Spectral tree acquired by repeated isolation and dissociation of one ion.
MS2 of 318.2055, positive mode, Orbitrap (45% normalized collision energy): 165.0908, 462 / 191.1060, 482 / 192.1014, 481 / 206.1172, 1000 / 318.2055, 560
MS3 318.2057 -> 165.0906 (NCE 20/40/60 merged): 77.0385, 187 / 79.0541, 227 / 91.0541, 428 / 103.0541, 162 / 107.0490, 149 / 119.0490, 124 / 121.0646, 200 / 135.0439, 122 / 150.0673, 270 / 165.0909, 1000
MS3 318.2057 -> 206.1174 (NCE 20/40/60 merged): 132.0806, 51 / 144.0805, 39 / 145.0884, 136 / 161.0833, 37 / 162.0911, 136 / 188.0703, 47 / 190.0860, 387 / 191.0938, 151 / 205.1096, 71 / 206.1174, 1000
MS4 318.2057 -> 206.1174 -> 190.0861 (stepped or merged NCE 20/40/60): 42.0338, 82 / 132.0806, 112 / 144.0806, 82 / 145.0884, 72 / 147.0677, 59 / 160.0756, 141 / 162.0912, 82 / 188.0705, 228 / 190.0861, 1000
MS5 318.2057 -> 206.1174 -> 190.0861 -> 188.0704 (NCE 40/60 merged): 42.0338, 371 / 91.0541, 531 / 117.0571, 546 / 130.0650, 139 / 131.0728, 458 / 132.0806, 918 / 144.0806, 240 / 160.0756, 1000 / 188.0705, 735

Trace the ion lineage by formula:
C19H28NO3+ -(C9H15NO)-> C10H13O2+
C19H28NO3+ -(C7H12O)-> C12H16NO2+ -(CH4)-> C11H12NO2+ -(H2)-> C11H10NO2+
ADDUCT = [M+H]+
FORMULA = C19H27NO3
SMILES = COc1cc2c(cc1OC)C1C(CC(C)C)C(=O)CCN1CC2
